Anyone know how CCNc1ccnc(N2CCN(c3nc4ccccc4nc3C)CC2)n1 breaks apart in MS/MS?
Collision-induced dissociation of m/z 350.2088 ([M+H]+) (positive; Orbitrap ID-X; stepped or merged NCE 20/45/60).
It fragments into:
69.0443:3 95.0599:2 137.0818:8 143.0600:14 159.0913:4 165.1134:61 186.1024:67 191.1291:8 212.1184:2 350.2080:100
